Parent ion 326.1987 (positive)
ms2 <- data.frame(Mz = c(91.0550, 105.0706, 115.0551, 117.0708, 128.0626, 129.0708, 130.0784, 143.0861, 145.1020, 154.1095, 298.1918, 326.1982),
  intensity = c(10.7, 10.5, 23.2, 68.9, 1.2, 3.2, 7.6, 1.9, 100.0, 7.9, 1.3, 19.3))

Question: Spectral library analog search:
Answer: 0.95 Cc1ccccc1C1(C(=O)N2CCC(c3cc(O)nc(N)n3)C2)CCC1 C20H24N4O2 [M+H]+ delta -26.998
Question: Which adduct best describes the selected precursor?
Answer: [M+H]+
Question: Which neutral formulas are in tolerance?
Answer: C17H28ClN3O (-2.1 ppm), C18H23N5O (+3.6 ppm), C14H29ClFN3O2 (-5.6 ppm), C10H27N7O3S (+5.6 ppm); 19 CHNOPSFCl formulas within 10 ppm
Question: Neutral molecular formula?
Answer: C18H23N5O
Question: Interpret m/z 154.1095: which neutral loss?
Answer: C12H12O
Question: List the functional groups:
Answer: amide; benzene ring; piperidine
Question: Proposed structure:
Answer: C1CCC1(C(=O)N1CCCC(c2nnn[nH]2)C1)c1ccccc1C
Question: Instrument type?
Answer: Bruker timsTOF Pro 2
Question: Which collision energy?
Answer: stepped 20/40/60 eV
Question: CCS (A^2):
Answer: 173.7
